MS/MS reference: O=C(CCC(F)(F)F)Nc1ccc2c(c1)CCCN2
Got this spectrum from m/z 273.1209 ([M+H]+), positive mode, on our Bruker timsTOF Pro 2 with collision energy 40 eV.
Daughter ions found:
77.021	4
94.066	9
97.027	7
108.068	4
121.077	100
122.061	9
125.021	13
132.081	5
148.099	3
149.108	4
245.090	32
Collision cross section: 168.9
